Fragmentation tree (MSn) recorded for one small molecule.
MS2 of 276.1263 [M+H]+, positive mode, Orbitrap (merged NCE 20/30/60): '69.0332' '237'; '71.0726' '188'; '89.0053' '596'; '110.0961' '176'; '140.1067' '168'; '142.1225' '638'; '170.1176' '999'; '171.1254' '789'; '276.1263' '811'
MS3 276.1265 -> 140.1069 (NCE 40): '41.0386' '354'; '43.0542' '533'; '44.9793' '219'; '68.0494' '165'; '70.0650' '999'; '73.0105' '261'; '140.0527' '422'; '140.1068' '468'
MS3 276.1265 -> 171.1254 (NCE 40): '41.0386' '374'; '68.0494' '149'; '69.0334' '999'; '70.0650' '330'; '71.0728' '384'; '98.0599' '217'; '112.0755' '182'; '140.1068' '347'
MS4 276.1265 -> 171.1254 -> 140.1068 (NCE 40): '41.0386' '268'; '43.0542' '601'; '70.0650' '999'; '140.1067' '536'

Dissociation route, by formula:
C12H22NO4S+ -(C4H8O3S)-> C8H14NO+
C12H22NO4S+ -(C3H5O2S)-> C9H17NO2+ -(CH3O)-> C8H14NO+
Which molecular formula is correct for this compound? C12H21NO4S. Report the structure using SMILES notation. S(=O)(=O)(C1CC1)C(C)(C)C(=O)N1CCC(OC)C1.
